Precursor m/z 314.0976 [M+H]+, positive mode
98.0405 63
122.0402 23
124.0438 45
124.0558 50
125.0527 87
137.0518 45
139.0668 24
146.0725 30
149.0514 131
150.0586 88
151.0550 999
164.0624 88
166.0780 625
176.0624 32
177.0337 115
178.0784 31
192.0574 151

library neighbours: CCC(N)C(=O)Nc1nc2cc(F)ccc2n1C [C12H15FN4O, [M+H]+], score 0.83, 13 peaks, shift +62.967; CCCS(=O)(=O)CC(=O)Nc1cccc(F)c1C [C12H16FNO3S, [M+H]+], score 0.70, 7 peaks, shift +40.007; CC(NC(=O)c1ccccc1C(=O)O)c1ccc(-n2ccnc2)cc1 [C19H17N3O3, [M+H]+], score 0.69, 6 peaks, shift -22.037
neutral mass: 313.0896
candidate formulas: C13H16FN3O3S (+2.2 ppm), C8H11F4N7O2 (-2.3 ppm), C10H18Cl2FN5O (+9.8 ppm); 52 CHNOPSFCl formulas within 10 ppm
formula: C13H16FN3O3S
fragments: 192.0574 C9H7FN3O+, 178.0784 C9H9FN3+, 176.0624 C9H7FN3+, 166.0780 C8H9FN3+, 164.0624 C8H7FN3+, 149.0514 C8H6FN2+, 137.0518 C7H6FN2+, 124.0438 C3H10NO2S+
smiles: CC(CS(C)(=O)=O)C(=O)Nc1nc2cc(F)ccc2n1C
name: N-(5-fluoro-1-methyl-1H-1,3-benzodiazol-2-yl)-3-methanesulfonyl-2-methylpropanamide
instrument: Bruker timsTOF Pro 2
collision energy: 60 eV
ccs: 165.1
